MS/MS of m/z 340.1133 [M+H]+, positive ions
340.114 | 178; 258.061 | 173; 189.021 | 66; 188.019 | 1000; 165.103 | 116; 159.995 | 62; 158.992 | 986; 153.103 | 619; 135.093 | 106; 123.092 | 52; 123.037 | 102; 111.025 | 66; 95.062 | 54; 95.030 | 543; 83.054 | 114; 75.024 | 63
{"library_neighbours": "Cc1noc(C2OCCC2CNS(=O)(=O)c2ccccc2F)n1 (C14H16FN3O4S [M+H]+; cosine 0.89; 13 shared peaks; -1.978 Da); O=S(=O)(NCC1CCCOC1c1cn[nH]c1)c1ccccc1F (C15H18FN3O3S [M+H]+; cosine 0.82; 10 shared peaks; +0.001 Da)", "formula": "C15H18FN3O3S", "fragments": "188.019 C7H7FNO2S+; 158.992 C6H4FO2S+; 95.030 C6H4F+", "smiles": "Cn1cc(C2OCCC2CNS(=O)(=O)c2ccccc2F)cn1", "instrument": "Bruker timsTOF Pro 2", "collision_energy": "stepped 20/40/60 eV", "ccs": "174.5"}
